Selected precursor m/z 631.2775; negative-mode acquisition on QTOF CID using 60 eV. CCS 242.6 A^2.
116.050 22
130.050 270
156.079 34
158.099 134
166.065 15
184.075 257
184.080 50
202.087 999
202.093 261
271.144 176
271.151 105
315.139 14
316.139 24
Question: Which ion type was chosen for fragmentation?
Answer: [2M-H]-
Question: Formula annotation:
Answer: C17H20N2O4
Question: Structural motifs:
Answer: carboxylic acid; amide; benzene ring; indole; morpholine
Question: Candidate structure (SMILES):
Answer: C1COCC(C(=O)O)N1C(=O)CCCc1c[nH]c2ccccc12
